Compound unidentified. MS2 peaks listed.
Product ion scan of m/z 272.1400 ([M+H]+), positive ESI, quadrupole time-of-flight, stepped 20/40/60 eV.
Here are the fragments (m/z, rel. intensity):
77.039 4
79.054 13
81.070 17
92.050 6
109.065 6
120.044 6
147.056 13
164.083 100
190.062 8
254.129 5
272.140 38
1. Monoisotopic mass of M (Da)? 271.1321
2. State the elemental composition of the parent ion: C15H18N3O2+
3. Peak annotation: 254.129 C15H16N3O+; 190.062 C9H8N3O2+; 164.083 C8H10N3O+; 147.056 C8H7N2O+; 109.065 C7H9O+; 92.050 C6H6N+; 81.070 C6H9+; 79.054 C6H7+
4. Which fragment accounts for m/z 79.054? C6H7+
5. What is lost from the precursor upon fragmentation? H2O (water) to 254.129
6. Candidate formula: C15H17N3O2
7. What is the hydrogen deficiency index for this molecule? 9
8. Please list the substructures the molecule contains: amide, furan, pyrimidine
9. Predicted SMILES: c12ncnc(NC(=O)C3CC3C3CC3)c1c(C)c(C)o2
